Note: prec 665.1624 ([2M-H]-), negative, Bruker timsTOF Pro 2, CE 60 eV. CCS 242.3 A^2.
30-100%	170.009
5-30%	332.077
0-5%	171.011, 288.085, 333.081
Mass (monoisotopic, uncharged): 333.0846. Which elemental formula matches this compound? C14H17F2NO4S. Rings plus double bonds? 6. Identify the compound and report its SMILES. CC(C)c1ccc(C(=O)O)cc1S(=O)(=O)N1CC(F)C(F)C1.
